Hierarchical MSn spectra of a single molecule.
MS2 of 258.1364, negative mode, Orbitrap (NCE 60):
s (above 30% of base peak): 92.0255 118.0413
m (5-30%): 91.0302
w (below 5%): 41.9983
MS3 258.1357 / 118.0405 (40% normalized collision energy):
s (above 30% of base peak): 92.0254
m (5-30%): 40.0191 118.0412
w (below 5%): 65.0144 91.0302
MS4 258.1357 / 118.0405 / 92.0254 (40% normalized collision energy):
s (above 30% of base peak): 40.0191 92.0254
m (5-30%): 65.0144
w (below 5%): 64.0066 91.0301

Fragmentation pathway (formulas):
C13H16N5O-, minus C7H12N2O gives C6H4N3-, minus C2H2 gives C4H2N3-
Adduct: [M-H]-
Formula: C13H17N5O
Name: rac-N-[(2R,3R)-2-methylpiperidin-3-yl]imidazo[1,2-a]pyrimidine-6-carboxamide
Smiles: CC1NCCCC1NC(=O)c1cnc2nccn2c1
